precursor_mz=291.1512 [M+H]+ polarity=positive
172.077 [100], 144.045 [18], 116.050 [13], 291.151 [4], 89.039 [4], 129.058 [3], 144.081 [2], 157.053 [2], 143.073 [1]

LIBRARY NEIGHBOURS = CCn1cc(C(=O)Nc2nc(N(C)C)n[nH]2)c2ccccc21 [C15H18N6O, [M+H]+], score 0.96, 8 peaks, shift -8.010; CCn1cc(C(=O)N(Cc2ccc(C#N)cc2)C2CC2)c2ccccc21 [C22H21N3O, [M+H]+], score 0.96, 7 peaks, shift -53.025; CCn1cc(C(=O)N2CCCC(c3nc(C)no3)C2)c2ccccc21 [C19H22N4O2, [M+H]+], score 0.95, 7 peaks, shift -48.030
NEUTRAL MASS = 290.1431
FORMULA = C16H19FN2O2
FRAGMENTS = 144.045 C9H6NO+; 116.050 C5H7FNO+; 89.039 C4H6FO+
NAME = [(2S,4S)-1-(1-ethyl-1H-indole-3-carbonyl)-4-fluoropyrrolidin-2-yl]methanol
SMILES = CCn1cc(C(=O)N2CC(F)CC2CO)c2ccccc21
INSTRUMENT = Bruker timsTOF Pro 2
COLLISION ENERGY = stepped 20/40/60 eV
CCS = 167.9
